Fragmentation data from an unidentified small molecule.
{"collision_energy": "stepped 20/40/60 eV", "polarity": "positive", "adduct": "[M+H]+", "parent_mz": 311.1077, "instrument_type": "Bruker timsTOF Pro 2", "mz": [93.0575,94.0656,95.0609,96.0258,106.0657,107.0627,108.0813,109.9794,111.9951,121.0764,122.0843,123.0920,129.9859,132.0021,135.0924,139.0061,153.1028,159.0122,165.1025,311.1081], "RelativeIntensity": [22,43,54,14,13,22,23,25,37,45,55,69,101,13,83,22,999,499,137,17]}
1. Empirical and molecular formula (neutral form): C14H16ClFN4O
2. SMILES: Fc1cc(Cl)cnc1NCC1CCOC1c1cnn(C)c1
3. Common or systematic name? rac-5-chloro-3-fluoro-N-{[(2R,3S)-2-(1-methyl-1H-pyrazol-4-yl)oxolan-3-yl]methyl}pyridin-2-amine
